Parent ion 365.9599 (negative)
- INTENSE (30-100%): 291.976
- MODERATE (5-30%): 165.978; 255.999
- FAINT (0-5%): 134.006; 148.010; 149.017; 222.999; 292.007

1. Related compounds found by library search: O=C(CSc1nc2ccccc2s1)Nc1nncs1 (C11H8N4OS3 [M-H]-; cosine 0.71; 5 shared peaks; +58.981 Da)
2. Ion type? [M-H]-
3. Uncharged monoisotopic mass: 366.9675
4. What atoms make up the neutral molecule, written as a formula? C14H10ClN3OS3
5. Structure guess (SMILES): O=C(CSc1nc2ccccc2s1)NN=Cc1ccc(Cl)s1
6. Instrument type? Orbitrap ID-X
7. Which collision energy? NCE 20
